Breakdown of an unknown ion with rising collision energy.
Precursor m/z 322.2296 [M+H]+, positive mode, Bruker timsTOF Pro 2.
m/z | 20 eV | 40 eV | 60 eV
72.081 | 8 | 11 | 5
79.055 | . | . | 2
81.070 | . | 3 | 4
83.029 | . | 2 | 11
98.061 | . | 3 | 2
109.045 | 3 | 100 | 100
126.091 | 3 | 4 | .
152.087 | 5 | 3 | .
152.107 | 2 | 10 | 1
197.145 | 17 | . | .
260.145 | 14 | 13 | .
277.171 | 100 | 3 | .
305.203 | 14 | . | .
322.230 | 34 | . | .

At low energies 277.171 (C16H22FN2O+) dominates the spectrum; 109.045 (C7H6F+) does so at high energies.
1. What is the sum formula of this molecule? C18H28FN3O
2. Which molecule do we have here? 3-amino-N-[2-(dimethylamino)ethyl]-N-[(4-fluorophenyl)methyl]cyclohexane-1-carboxamide
3. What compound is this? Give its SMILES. CN(C)CCN(Cc1ccc(F)cc1)C(=O)C1CCCC(N)C1
